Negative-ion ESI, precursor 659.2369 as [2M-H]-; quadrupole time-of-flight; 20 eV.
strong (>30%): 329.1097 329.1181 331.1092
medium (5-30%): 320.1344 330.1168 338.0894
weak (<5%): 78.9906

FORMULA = C18H14N6O
FRAGMENTS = 329.1181 C18H13N6O-
